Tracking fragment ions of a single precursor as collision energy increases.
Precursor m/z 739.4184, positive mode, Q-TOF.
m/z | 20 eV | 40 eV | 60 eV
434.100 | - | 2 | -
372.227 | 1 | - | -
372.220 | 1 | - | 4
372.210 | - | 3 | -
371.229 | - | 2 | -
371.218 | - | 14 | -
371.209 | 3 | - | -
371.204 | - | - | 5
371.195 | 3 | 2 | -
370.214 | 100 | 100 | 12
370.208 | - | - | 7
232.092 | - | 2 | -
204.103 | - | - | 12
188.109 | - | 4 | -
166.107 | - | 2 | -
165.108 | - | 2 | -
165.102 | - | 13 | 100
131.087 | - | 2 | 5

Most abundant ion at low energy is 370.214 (C21H28N3O3+); at high energy it is 165.102 (C9H13N2O+).
{"adduct": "[2M+H]+", "formula": "C21H27N3O3", "smiles": "CCn1cc(C(=O)N2CCC(C(=O)O)(c3ccccc3)CC2)c(C(C)C)n1"}
